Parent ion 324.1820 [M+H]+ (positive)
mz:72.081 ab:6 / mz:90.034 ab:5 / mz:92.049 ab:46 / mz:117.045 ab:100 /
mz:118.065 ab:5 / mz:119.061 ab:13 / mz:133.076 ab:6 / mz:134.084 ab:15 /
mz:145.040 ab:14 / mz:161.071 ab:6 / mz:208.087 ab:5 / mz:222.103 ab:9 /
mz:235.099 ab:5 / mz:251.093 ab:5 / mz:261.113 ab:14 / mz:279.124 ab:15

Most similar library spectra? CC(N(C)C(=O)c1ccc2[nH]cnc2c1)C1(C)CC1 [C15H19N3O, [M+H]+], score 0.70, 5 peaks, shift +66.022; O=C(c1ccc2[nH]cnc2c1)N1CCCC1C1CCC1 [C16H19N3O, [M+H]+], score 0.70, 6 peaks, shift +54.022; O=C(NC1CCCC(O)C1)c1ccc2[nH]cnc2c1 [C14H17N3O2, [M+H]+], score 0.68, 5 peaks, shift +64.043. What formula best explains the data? C18H21N5O. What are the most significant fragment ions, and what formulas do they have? 279.124 C16H15N4O+, 145.040 C8H5N2O+, 134.084 C8H10N2+, 117.045 C7H5N2+, 92.049 C6H6N+. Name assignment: 5-cyano-N-[2-(dimethylamino)ethyl]-6-methyl-N-[(pyridin-2-yl)methyl]pyridine-2-carboxamide. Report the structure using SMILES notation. Cc1nc(C(=O)N(CCN(C)C)Cc2ccccn2)ccc1C#N. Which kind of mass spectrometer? Bruker timsTOF Pro 2. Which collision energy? 40 eV. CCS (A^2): 176.4.
